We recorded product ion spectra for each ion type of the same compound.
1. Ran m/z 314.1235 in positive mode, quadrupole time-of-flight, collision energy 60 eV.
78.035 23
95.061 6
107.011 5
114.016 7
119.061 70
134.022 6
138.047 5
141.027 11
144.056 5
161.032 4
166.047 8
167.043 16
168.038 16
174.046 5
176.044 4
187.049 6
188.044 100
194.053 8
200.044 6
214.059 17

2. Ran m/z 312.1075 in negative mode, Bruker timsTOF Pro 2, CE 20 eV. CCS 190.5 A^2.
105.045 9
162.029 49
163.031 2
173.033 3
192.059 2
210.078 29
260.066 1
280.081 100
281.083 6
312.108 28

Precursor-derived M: 313.1162 from 314.1235 as [M+H]+, 313.1148 from 312.1075 as [M-H]-.
Neutral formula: C13H14F3N5O. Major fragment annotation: from the [M-H]- precursor, 280.081 C12H9F3N5-, 210.078 C11H8N5-, 162.029 C5H3F3N3-, 105.045 C6H5N2-. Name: 3-[(2S,4R)-2-(1H-imidazol-2-yl)-4-methoxypyrrolidin-1-yl]-6-(trifluoromethyl)pyridazine. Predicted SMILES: COC1CC(c2ncc[nH]2)N(c2ccc(C(F)(F)F)nn2)C1.
